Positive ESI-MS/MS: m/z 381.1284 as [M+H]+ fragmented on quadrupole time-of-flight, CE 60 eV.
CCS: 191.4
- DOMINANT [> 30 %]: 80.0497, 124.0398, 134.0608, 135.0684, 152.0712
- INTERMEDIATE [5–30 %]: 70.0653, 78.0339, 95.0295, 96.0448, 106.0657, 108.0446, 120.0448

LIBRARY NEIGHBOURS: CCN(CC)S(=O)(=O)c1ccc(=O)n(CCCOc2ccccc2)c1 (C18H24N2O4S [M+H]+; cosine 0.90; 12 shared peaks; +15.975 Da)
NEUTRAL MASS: 380.1206
FORMULA: C18H21FN2O4S
DIAGNOSTIC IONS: 70.0653 = pyrrolinium (proline/pyrrolidine immonium)
SMILES: O=c1ccc(S(=O)(=O)N2CCCC2)cn1CCCOc1ccc(F)cc1
